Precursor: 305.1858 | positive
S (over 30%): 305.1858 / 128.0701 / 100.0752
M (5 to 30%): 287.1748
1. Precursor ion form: [M+H]+
2. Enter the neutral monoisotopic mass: 304.1787
3. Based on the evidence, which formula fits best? C17H24N2O3
4. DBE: 7
5. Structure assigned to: 2-(4-ethyl-3-oxo-2-morpholinyl)-N-(4-isopropylphenyl)acetamide
6. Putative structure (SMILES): CCN1CCOC(CC(=O)Nc2ccc(C(C)C)cc2)C1=O
7. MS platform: Orbitrap ID-X
8. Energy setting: NCE 20%
